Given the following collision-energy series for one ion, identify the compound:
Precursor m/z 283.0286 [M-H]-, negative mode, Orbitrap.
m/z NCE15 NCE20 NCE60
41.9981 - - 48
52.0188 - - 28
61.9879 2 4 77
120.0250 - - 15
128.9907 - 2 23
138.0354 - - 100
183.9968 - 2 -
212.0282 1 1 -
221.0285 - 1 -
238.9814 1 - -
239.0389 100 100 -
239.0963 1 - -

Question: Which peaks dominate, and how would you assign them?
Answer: 239.0389 C11H9ClFN2O-; 128.9907 C6H3ClF-; 120.0250 C7H3FN-; 52.0188 C3H2N-; 41.9981 CNO-
Question: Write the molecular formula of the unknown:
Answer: C12H10ClFN2O3
Question: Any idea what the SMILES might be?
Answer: O=C(O)C1=NN(Cc2ccc(F)cc2Cl)C(=O)CC1
